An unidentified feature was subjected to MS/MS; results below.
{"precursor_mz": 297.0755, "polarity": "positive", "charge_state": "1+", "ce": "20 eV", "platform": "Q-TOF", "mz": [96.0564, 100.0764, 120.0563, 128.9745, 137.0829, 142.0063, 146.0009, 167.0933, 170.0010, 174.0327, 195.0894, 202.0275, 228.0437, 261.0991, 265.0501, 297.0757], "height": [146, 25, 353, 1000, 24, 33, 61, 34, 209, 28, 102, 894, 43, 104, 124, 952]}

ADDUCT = [M+H]+
FORMULA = C12H13ClN4O3
GROUPS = amide; methoxy; pyrrolidine; furan; aryl chloride
NAME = 5-[(2S,4R)-1-(2-chlorofuran-3-carbonyl)-4-methoxypyrrolidin-2-yl]-1H-1,2,4-triazole
SMILES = COC1CC(c2ncn[nH]2)N(C(=O)c2ccoc2Cl)C1
